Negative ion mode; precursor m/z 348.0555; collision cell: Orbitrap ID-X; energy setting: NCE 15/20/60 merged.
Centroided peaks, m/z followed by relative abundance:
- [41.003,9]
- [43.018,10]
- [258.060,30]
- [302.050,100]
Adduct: [M+HCOO]-. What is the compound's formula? C12H14FNO5S. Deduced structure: Cc1cccc(S(=O)(=O)N2CCOC(C(=O)O)C2)c1F.
